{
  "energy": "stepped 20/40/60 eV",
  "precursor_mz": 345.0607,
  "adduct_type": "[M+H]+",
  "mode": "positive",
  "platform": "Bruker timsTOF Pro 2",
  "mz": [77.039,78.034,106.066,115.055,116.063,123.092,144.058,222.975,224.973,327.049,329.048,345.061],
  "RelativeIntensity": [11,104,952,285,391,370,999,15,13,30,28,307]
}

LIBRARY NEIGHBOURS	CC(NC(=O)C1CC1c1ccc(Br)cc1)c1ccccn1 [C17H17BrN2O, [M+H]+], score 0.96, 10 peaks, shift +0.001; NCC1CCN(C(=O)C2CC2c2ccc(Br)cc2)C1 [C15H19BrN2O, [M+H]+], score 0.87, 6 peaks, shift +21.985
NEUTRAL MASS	344.0524
FORMULA	C17H17BrN2O
FRAGMENTS	144.058 C10H8O+, 116.063 C9H8+, 106.066 C7H8N+
GROUPS	amide; benzene ring; pyridine; aryl bromide
SMILES	CC(NC(=O)C1CC1c1cccc(Br)c1)c1ccccn1
NAME	2-(3-bromophenyl)-N-[1-(pyridin-2-yl)ethyl]cyclopropane-1-carboxamide
